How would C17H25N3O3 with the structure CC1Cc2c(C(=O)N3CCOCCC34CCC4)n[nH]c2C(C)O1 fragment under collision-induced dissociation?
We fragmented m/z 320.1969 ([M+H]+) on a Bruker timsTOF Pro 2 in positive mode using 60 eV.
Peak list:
n                  m/e                Relative intensity
--------------------------------------------------------
1                  67.019             3
2                  77.040             7
3                  79.056             4
4                  80.050             4
5                  106.040            4
6                  134.072            42
7                  135.056            100
8                  178.098            21
9                  179.082            26
